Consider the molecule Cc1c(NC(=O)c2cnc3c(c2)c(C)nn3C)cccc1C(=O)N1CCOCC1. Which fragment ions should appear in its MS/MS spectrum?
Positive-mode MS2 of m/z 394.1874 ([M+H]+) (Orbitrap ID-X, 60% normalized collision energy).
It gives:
strong (>30%): 174.0659 [C9H8N3O+]
medium (5-30%): 70.0284 [C3H4NO+] 104.0490 [C7H6N+] 164.0816
weak (<5%): 160.0389 [C9H6NO2+]
